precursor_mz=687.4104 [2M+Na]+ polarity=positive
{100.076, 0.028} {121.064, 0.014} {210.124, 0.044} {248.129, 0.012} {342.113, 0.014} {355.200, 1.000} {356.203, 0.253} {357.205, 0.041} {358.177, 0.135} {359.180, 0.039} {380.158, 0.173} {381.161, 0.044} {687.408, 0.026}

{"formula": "C19H28N2O3", "rdbe": "7", "smiles": "COc1cccc2c1CCC2NC(=O)N1CC(C)(C)OC(C)(C)C1", "name": "N-(4-methoxy-2,3-dihydro-1H-inden-1-yl)-2,2,6,6-tetramethylmorpholine-4-carboxamide", "instrument": "Bruker timsTOF Pro 2", "collision_energy": "stepped 20/40/60 eV", "ccs": "258.8"}
